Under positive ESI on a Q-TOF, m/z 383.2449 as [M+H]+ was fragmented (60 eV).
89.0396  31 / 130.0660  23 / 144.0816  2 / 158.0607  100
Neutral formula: C22H30N4O2. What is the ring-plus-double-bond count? 10. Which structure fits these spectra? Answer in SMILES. CC1CCCCN1C(=O)CN1CCN(C(=O)c2cc3ccccc3n2C)CC1.
